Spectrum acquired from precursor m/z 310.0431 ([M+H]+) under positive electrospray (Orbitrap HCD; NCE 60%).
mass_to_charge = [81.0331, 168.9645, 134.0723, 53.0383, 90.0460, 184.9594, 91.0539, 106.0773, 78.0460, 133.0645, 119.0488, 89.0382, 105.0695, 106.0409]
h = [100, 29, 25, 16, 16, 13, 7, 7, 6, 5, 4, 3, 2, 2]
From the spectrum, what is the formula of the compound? C14H16BrNO2
Which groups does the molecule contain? secondary amine, benzene ring, furan, aryl bromide
Best-matching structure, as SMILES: CCOc1ccc(Br)cc1CNCc1ccco1
